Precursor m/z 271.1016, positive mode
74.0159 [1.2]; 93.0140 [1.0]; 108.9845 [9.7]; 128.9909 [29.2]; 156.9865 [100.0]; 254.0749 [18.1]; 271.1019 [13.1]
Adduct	[M+H]+
Neutral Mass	270.0935
Formula	C13H16ClFN2O
Precursor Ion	C13H17ClFN2O+
Fragments	254.0749 C13H14ClFNO+; 156.9865 C7H3ClFO+; 128.9909 C6H3ClF+
Groups	amide, primary amine, benzene ring, piperidine, aryl fluoride, aryl chloride
Smiles	NCC1CCN(C(=O)c2ccc(Cl)cc2F)CC1
Instrument	Bruker timsTOF Pro 2
Collision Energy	20/40/60 eV combined
Ccs	159.8
